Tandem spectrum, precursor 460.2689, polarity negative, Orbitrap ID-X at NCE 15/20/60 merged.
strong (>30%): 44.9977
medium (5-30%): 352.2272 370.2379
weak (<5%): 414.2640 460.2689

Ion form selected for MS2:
[M+HCOO]-
What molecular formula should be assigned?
C25H37NO4
Determine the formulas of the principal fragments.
414.2640 C25H36NO4-; 370.2379 C23H32NO3-; 352.2272 C23H30NO2-
Predicted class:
Fatty Acyls / Eicosanoids
Predicted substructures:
amide, alcohol, benzene ring
Structural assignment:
CCNC(=O)CCCC=CCC1C(O)CC(O)C1C=CC(O)CCc1ccccc1
Substance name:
Bimatoprost
